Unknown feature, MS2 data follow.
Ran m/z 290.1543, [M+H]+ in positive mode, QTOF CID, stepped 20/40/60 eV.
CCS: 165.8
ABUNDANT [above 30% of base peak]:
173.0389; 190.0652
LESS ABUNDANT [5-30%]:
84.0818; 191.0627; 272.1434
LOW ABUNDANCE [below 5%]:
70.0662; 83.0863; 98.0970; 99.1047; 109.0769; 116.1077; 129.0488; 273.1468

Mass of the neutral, [M+H]+ basis: 290.1543 - 1.0073 = 289.1470 Da
Elemental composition C12H23N3O3S (+3.5 ppm, RDBE 3), picked from 19 formulas within 10 ppm.
Going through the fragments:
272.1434 C12H22N3O2S+, loss of water (H2O)
190.0652 C6H12N3O2S+, loss of C6H12O
173.0389 C6H9N2O2S+, loss of C6H15NO
109.0769 C6H9N2+, loss of C6H15NO3S
99.1047 C6H13N+, loss of C6H11N2O3S
98.0970 C6H12N+, loss of C6H12N2O3S
84.0818 C5H10N+, loss of C7H14N2O3S
Bond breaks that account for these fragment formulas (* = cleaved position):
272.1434 *C(CC)(CC)CNS(=O)(=O)c1c[nH]c(C(C)C)n1
190.0652 *NS(=O)(=O)c1c[nH]c(C(C)C)n1
173.0389 *S(=O)(=O)c1c[nH]c(C(C)C)n1
109.0769 *c1c[nH]c(C(C)C)n1
The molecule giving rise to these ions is CCC(O)(CC)CNS(=O)(=O)c1c[nH]c(C(C)C)n1 (C12H23N3O3S).
